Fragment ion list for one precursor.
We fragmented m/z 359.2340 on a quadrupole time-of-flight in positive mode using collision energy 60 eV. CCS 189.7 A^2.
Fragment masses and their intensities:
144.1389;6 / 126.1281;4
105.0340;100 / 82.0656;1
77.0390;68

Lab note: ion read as [M+H]+, so M = 359.2340 - 1.0073 = 358.2267 Da.
Exam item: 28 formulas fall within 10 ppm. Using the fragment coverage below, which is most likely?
C14H30N8OS +1.1 ppm, 100%
C21H30N2O3 +3.0 ppm, 100%
C19H27FN6 -3.9 ppm, 100%
C15H31N6O2P +5.9 ppm, 100%
C16H28F2N6O -7.1 ppm, 100%
The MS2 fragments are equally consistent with C21H30N2O3 and with C19H27FN6; C21H30N2O3 is the formula (+3.0 ppm, RDBE 8).
Consistent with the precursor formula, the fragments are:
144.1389 C8H18NO+, loss of C13H13NO2
126.1281 C8H16N+, loss of C13H15NO3
105.0340 C7H5O+, loss of C14H26N2O2; benzoyl
77.0390 C6H5+, loss of C15H26N2O3; phenyl
These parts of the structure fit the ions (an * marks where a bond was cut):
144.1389 *N1CCC(CO)(CCC)C1
126.1281 *CC1(CCC)CCN(*)C1
105.0340 *C(=O)c1ccccc1
77.0390 *c1ccccc1
The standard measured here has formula C21H30N2O3 and structure CCCC1(CO)CCN(C(=O)C2CCN(C(=O)c3ccccc3)CC2)C1.
